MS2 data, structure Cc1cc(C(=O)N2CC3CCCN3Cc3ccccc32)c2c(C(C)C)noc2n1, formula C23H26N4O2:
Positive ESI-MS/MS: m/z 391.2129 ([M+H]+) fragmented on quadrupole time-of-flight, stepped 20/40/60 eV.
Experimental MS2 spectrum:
mz	I(rel)
391.2137	1.00
203.0819	0.29
84.0814	0.09
185.0715	0.07
187.1235	0.07
332.1401	0.05
172.1125	0.04
130.0655	0.04
188.1305	0.04
144.0811	0.04
118.0650	0.03
163.0506	0.03
106.0654	0.03
145.0783	0.03
117.0575	0.02
157.0766	0.02
120.0812	0.02
131.0678	0.02
116.0504	0.02
Collision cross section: 196.7
